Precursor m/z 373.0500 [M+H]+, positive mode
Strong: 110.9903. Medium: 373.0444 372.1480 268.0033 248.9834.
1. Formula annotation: C15H14F2N2O3S2
2. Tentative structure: O=C(c1ccsc1)N1CCN(S(=O)(=O)c2ccc(F)cc2F)CC1
3. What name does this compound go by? 1-(2,4-difluorobenzenesulfonyl)-4-(thiophene-3-carbonyl)piperazine
4. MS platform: Bruker timsTOF Pro 2
5. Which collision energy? stepped 20/40/60 eV
6. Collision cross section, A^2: 177.6
